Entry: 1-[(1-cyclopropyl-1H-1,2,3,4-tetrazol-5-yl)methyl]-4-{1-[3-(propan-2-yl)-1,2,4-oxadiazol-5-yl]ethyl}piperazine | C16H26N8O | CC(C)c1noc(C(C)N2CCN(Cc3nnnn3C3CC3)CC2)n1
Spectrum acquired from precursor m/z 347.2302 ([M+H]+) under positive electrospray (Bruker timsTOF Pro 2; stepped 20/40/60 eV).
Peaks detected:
82.066:9 "C5H8N+"; 97.077:5 "C5H9N2+"; 98.085:12 "C5H10N2+"; 125.108:50 "C7H13N2+"; 152.119:9 "C8H14N3+";
168.114:4 "C8H14N3O+"; 235.167:100 "C11H19N6+"; 237.172:37 "C12H21N4O+"
Collision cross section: 185.8
